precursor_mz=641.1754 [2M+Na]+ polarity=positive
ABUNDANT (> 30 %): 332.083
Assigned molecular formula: C17H15N3OS. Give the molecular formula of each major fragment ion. 332.083 C17H15N3NaOS+. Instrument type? Bruker timsTOF Pro 2. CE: stepped 20/40 eV. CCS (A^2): 231.1.
